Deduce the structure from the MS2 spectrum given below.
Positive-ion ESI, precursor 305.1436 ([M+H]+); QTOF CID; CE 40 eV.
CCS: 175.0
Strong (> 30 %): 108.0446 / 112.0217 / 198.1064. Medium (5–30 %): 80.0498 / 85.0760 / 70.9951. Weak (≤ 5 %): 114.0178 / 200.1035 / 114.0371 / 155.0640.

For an [M+H]+ ion, the uncharged species has mass 305.1436 - 1.0073 = 304.1363 Da.
Formula: C15H20N4OS, +1.8 ppm, RDBE 8 (one of 31 candidates at 10 ppm).
Fragment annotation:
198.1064 C9H16N3S+, loss of C6H5NO
112.0217 C5H6NS+, loss of C10H15N3O
108.0446 C6H6NO+, loss of C9H15N3S
85.0760 C4H9N2+, loss of C11H12N2OS
80.0498 C5H6N+, loss of C10H15N3OS
Rough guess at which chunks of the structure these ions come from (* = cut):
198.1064 *N1CCN(Cc2csc(C)n2)CC1
112.0217 *Cc1csc(C)n1
108.0446 *C(=O)c1c[nH]cc1C
85.0760 *N1CCN(*)CC1
Identified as Cc1nc(CN2CCN(C(=O)c3c[nH]cc3C)CC2)cs1 (molecular formula C15H20N4OS).
